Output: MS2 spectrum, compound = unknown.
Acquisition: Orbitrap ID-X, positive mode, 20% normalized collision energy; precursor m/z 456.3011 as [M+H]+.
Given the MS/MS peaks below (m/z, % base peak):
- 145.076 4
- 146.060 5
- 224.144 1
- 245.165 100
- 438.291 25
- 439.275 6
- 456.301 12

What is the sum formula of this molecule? C30H37N3O. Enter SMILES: CCCc1ccc(-c2ccc(N(CC(N)C(C)CC)C(=O)C3CC3c3ccccn3)cc2)cc1. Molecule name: (1R,2R)-2-PCCA.
